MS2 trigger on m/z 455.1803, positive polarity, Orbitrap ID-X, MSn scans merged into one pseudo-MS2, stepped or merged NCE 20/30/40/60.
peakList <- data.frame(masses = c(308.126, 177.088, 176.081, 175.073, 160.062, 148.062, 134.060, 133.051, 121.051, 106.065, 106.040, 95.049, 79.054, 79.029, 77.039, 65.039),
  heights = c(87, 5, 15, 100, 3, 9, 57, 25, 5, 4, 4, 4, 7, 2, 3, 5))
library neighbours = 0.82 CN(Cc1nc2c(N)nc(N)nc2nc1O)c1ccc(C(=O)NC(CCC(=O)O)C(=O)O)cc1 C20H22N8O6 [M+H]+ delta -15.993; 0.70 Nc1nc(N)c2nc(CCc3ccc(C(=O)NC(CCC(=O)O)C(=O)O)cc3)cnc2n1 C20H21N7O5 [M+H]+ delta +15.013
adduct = [M+H]+
candidate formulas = C20H30F4N2OS2 (-1.2 ppm), C11H24F5N10O2P (-2.5 ppm), C20H22N8O5 (+3.8 ppm), C13H32Cl2N6O7 (+4.6 ppm), C18H29F6O4P (+5.0 ppm); 123 CHNOPSFCl formulas within 5 ppm
formula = C20H22N8O5
diagnostic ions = 77.039 = phenyl
class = Carboxylic acids and derivatives / Amino acids, peptides, and analogues
smiles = CN(Cc1cnc2nc(N)nc(N)c2n1)c1ccc(C(=O)NC(CCC(=O)O)C(=O)O)cc1
name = methotrexate
